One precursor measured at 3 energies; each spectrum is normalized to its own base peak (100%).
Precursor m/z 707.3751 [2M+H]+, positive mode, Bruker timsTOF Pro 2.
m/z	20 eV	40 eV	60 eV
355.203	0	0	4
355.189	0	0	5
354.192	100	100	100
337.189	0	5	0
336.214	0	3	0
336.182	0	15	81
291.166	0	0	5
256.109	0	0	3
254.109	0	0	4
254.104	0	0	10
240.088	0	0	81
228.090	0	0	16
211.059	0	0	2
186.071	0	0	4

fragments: 354.192 C19H24N5O2+, 336.182 C19H22N5O+, 240.088 C12H10N5O+, 228.090 C11H10N5O+
formula: C19H23N5O2
smiles: O=c1[nH]c(NCC(O)C2CCCCC2)nc2c1cnn2-c1ccccc1
